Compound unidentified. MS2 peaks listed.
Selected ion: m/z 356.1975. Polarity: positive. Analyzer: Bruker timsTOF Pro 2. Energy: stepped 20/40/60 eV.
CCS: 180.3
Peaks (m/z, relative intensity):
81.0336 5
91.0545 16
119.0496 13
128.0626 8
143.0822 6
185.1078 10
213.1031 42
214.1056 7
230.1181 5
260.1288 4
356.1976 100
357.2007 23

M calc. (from [M+H]+): 356.1975 - 1.0073 = 355.1902 Da
Considering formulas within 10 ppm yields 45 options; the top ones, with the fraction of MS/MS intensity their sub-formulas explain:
C20H25N3O3 +1.8 ppm, 79%
C10H23F2N9O3 +2.9 ppm, 58%
C16H21N9O +9.3 ppm, 67%
With C20H25N3O3, the peak at m/z 260.1288 becomes C15H18NO3+; with C16H21N9O it stays unassigned.
Preferred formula C20H25N3O3 -- +1.8 ppm, RDBE 10, strongest fragment support.
Fragment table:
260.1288 C15H18NO3+, loss of C5H8N2
230.1181 C14H16NO2+, loss of C6H10N2O
213.1031 C13H13N2O+, loss of C7H13NO2
185.1078 C12H13N2+, loss of C8H13NO3
119.0496 C8H7O+, loss of C12H19N3O2
91.0545 C7H7+, loss of C13H19N3O3; benzyl/tropylium
81.0336 C5H5O+, loss of C15H21N3O2
Possible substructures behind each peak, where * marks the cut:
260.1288 *Cc1cccc(C(=O)N2CCOCC23CCOC3)c1
213.1031 *C(=O)c1cccc(Cn2nc(C)cc2C)c1
185.1078 *c1cccc(Cn2nc(C)cc2C)c1
119.0496 *Cc1cccc(C(*)=O)c1
Answer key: 6-{3-[(3,5-dimethyl-1H-pyrazol-1-yl)methyl]benzoyl}-2,9-dioxa-6-azaspiro[4.5]decane (C20H25N3O3); SMILES C12(CCOC1)COCCN2C(=O)c1cccc(Cn2nc(C)cc2C)c1
